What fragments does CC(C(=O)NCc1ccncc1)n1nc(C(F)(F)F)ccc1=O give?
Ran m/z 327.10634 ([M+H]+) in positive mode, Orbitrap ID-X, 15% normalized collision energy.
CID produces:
STRONG (above 30% of base peak): 327.10657 [C14H14F3N4O2+]. MEDIUM (5-30%): 219.03783 [C8H6F3N2O2+] 109.07586 [C6H9N2+]. WEAK (below 5%): 191.04285 [C7H6F3N2O+].
